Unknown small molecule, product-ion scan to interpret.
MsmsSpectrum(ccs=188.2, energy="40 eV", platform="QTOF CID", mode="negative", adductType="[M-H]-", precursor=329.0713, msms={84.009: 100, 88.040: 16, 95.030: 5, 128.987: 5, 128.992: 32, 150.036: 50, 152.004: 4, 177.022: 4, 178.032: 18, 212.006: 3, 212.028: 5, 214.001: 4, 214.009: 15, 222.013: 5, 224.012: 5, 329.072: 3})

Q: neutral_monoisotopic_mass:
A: 330.0783
Q: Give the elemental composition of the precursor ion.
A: C14H15ClFN2O4-
Q: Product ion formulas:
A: 150.036 C8H5FNO-; 128.992 C6H3ClF-; 84.009 C3H2NO2-
Q: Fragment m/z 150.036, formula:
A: C8H5FNO-
Q: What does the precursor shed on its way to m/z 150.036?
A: C6H10ClNO3
Q: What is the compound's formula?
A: C14H16ClFN2O4
Q: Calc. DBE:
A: 7
Q: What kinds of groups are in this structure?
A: carboxylic acid, amide, alcohol, tertiary amine, benzene ring, pyrrolidine, aryl fluoride
Q: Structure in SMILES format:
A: CN(CC(=O)O)C1CN(C(=O)c2cccc(F)c2Cl)CC1O
